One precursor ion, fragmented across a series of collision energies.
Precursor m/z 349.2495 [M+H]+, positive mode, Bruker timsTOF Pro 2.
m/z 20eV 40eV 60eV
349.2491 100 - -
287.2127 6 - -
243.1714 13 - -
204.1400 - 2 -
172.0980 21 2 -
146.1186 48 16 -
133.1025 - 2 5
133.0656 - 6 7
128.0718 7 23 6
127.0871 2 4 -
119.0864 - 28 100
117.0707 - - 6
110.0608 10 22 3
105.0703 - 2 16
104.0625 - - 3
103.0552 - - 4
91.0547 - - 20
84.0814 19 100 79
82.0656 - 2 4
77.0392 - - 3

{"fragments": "243.1714 C12H23N2O3+, 172.0980 C8H14NO3+, 146.1186 C7H16NO2+, 128.0718 C6H10NO2+, 110.0608 C6H8NO+, 105.0703 C8H9+, 91.0547 C7H7+, 84.0814 C5H10N+", "formula": "C20H32N2O3", "smiles": "CC(C)(CNC(=O)N1CCC(OCCO)CC1)c1ccc(C)cc1C"}
